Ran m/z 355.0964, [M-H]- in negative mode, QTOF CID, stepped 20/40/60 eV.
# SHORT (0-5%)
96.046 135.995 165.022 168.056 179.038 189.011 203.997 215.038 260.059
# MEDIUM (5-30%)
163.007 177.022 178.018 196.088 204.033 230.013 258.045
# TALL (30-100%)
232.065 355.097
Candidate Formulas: C10H21ClN6O4S (+0.9 ppm), C18H17ClN4O2 (-0.9 ppm), C21H15F3O2 (+3.5 ppm), C19H20N2OS2 (+5.5 ppm), C14H25ClO6S (-6.6 ppm); 109 CHNOPSFCl formulas within 10 ppm
Formula: C18H17ClN4O2
Smiles: n1cnc2cc(Cl)ccc2c1N1CCCC1C(=O)NCc1ccco1
